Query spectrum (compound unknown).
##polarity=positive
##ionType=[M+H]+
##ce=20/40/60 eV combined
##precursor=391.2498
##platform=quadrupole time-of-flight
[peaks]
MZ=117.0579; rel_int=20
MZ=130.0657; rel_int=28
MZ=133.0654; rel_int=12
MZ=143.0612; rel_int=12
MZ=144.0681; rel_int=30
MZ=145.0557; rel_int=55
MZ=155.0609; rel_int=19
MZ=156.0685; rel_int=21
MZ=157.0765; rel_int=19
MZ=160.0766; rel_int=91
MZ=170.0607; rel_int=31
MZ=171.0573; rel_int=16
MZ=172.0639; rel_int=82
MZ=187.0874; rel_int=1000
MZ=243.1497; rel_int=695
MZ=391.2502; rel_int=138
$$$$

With [M+H]+ as the ion type, we get M = 391.2498 - 1.0073 = 390.2425.
Entry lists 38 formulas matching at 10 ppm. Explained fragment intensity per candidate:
C24H30N4O +1.4 ppm, 97%
C21H31FN4O2 -1.5 ppm, 97%
C22H35N2O2P -2.8 ppm, 97%
C21H34N4OS -7.2 ppm, 100%
Tie-break: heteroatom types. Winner C24H30N4O (+1.4 ppm, RDBE 12); runner-up C21H34N4OS needs more element kinds.
Fragment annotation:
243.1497 C15H19N2O+, loss of C9H12N2
187.0874 C11H11N2O+, loss of C13H20N2
172.0639 C10H8N2O+, loss of C14H23N2
170.0607 C11H8NO+, loss of C13H23N3
Portions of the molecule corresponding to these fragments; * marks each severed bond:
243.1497 *Cc1cn(C(C)(C)C)nc1-c1cccc(OC)c1
187.0874 *Cc1cn(*)nc1-c1cccc(OC)c1
172.0639 *c1cn(*)nc1-c1cccc(OC)c1
Result: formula C24H30N4O, SMILES COc1cccc(-c2nn(C(C)(C)C)cc2CN2CCCC2c2ccncc2)c1
Isomers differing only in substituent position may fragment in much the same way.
